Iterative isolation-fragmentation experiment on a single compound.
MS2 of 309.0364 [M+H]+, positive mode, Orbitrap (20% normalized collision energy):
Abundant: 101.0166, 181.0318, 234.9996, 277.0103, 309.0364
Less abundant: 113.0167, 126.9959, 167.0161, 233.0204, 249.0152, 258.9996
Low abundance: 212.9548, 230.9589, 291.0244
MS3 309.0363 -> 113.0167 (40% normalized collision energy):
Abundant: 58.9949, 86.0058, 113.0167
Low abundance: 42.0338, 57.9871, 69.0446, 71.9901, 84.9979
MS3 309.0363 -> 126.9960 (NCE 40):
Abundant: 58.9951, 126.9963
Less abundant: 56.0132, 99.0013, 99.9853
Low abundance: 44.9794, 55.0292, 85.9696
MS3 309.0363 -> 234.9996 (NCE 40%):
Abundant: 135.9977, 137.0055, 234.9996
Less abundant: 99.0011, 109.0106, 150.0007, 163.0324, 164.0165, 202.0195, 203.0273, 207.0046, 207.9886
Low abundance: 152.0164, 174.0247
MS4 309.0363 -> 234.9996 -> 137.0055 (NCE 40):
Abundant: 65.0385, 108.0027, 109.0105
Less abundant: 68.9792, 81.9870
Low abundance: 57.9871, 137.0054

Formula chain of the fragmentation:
C13H13N2O3S2+ -(C9H8O3S)-> C4H5N2S+
C13H13N2O3S2+ -(C9H10O2S)-> C4H3N2OS+
1. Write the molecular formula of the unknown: C13H12N2O3S2
2. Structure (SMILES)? COC(=O)c1ccccc1SCC(=O)Nc1nccs1
